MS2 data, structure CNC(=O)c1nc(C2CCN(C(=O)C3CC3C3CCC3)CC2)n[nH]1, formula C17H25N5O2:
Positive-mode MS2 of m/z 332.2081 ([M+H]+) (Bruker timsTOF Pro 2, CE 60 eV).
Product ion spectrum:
"M/Z","Height","label"
"123.092","100",""
"179.094","87","C8H11N4O+"
"94.066","32","C6H8N+"
"95.073","23","C6H9N+"
"77.039","22","C6H5+"
"79.055","21","C6H7+"
"82.066","20","C5H8N+"
"210.136","15","C9H16N5O+"
"108.069","15","C6H8N2+"
"96.081","10","C6H10N+"
"106.066","9","C7H8N+"
"95.086","8","C7H11+"
"192.126","7","C9H14N5+"
"93.070","7","C7H9+"
"162.068","6","C8H8N3O+"
"80.050","6","C5H6N+"
CCS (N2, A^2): 176.8
